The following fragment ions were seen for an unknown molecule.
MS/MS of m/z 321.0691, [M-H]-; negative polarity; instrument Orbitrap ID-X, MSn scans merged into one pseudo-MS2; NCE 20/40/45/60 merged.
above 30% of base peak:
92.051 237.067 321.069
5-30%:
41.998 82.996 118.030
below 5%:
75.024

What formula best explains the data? C18H14N2O2S. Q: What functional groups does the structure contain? amide; benzene ring; thiophene. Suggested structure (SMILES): O=C(Nc1ccccc1)c1ccc(NC(=O)c2cccs2)cc1.
